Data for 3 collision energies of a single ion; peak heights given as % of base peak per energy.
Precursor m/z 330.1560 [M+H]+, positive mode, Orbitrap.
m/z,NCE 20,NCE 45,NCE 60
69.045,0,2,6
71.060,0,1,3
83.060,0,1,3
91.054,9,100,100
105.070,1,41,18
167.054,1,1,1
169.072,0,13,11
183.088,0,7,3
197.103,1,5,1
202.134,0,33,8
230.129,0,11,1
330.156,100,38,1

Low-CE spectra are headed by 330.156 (C16H20N5O3+); high-CE spectra are headed by 91.054 (C7H7+).
{"fragments": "169.072 C6H9N4O2+; 105.070 C8H9+; 91.054 C7H7+", "formula": "C16H19N5O3", "smiles": "COc1nc(OC)nc(N2CCN(Cc3ccccc3)C(=O)C2)n1"}
